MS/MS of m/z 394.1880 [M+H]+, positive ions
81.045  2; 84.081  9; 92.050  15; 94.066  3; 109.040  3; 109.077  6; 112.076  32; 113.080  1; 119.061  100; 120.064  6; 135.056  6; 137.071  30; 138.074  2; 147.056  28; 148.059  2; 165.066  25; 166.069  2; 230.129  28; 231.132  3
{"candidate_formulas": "C14H29ClN7O2P (-0.4 ppm), C16H26F3N5OS (-0.7 ppm), C21H23N5O3 (+1.6 ppm), C17H29ClFN3O4 (-5.9 ppm); 83 CHNOPSFCl formulas within 10 ppm", "formula": "C21H23N5O3", "precursor_ion": "C21H24N5O3+", "fragments": "230.129 C13H16N3O+; 147.056 C8H7N2O+; 137.071 C7H9N2O+; 119.061 C7H7N2+; 112.076 C6H10NO+", "rdbe": "13", "smiles": "O=C(c1c[nH]nc1C1CCOC1)N1CCC(c2nc(-c3ccccc3)no2)CC1", "instrument": "Bruker timsTOF Pro 2", "collision_energy": "40 eV", "ccs": "192.4"}
